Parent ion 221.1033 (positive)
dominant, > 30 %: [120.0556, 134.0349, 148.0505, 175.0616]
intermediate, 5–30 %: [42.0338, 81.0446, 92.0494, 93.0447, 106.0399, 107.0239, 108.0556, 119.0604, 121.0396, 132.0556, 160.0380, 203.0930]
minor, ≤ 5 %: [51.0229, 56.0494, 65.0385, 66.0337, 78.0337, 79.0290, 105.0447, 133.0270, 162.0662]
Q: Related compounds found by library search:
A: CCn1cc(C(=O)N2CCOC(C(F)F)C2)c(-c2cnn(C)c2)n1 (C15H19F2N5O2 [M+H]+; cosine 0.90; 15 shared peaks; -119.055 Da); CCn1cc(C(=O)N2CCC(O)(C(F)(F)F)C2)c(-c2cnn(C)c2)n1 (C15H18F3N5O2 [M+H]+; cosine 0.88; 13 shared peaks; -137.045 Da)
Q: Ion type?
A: [M+H]+
Q: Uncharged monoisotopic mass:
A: 220.0960
Q: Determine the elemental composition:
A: C10H12N4O2
Q: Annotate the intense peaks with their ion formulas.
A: 203.0930 C10H11N4O+, 175.0616 C8H7N4O+, 160.0380 C7H4N4O+, 132.0556 C7H6N3+, 121.0396 C6H5N2O+, 107.0239 C5H3N2O+, 93.0447 C5H5N2+, 81.0446 C4H5N2+
Q: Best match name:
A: 1-ethyl-3-(1-methyl-1H-pyrazol-4-yl)-1H-pyrazole-4-carboxylic acid
Q: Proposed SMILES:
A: CCn1cc(C(=O)O)c(-c2cnn(C)c2)n1
Q: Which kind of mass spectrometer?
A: Orbitrap ID-X
Q: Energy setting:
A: NCE 60
